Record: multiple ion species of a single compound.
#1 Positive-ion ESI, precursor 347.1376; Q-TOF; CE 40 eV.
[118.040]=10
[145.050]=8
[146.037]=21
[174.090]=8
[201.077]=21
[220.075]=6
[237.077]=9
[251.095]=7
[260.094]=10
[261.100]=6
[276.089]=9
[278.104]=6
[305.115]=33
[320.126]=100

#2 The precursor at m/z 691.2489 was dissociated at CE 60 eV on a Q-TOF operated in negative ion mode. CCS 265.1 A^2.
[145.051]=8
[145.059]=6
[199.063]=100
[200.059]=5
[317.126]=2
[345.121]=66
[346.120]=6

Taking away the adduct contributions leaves 346.1303 from 347.1376 as [M+H]+; 346.1281 from 691.2489 as [2M-H]-.
1. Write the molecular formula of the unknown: C17H14N8O
2. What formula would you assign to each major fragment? from the [2M-H]- precursor, 345.121 C17H13N8O-, 199.063 C10H7N4O-, 145.051 C7H5N4-
3. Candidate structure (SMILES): Cc1nc(-c2cccc(NC(=O)c3ccnc(-n4cncn4)c3)c2)n[nH]1
